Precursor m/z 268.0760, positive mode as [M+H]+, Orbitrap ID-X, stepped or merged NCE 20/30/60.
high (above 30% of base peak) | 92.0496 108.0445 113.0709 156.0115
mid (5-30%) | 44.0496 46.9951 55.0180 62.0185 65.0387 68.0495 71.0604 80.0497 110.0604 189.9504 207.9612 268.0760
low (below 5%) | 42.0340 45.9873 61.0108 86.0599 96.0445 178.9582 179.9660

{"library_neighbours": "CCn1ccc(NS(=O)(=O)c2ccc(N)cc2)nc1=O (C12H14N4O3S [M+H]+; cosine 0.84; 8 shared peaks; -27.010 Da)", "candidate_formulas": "C9H18NO4PS (-2.6 ppm), C9H7F2N7O (+2.7 ppm), C11H13N3O3S (+3.6 ppm); 13 CHNOPSFCl formulas within 5 ppm", "formula": "C11H13N3O3S", "class": "Benzene and substituted derivatives / Benzenesulfonamides", "name": "sulfisoxazole", "smiles": "o1nc(C)c(C)c1NS(=O)(=O)c1ccc(N)cc1"}
